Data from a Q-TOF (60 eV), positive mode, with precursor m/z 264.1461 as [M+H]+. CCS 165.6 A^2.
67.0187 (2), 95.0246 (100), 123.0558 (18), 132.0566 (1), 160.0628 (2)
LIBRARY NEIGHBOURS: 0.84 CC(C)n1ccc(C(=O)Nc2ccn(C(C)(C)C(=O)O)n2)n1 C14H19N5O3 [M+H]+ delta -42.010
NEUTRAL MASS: 263.1382
CANDIDATE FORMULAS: C9H18FN5O3 (-2.1 ppm), C12H17N5O2 (+2.3 ppm), C11H22ClN3O2 (-4.7 ppm), C7H18ClN9 (+5.5 ppm), C11H21NO6 (+7.4 ppm); 8 CHNOPSFCl formulas within 10 ppm
FORMULA: C12H17N5O2
SMILES: CCn1ccc(C(=O)Nc2cnn(CCOC)c2)n1
